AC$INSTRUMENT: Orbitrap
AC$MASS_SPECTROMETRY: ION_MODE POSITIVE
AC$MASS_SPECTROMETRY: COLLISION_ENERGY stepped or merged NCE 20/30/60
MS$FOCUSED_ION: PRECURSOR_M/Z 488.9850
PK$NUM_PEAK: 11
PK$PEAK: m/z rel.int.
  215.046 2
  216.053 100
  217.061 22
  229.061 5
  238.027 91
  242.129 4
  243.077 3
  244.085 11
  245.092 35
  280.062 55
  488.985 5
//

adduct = [M+H]+
formula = C19H15Cl3N2O5S
fragments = 245.092 C13H13N2O3+; 238.027 C11H9ClNO3+; 216.053 C11H8N2O3+
groups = carboxylic acid, aniline nitrogen, sulfonamide, benzene ring, piperazine, furan, aryl chloride
smiles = O=C(O)c1cc2c(Cl)c(N3CCN(S(=O)(=O)c4c(Cl)cccc4Cl)CC3)ccc2o1
name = Vonafexor
